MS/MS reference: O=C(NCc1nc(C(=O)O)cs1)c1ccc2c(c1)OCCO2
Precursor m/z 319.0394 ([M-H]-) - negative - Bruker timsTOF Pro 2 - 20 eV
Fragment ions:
111.0021 <2> C4H3N2S-
202.0504 <4>
205.9913 <5>
234.0230 <18>
275.0490 <100> C13H11N2O3S-
Ion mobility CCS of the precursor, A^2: 186.4
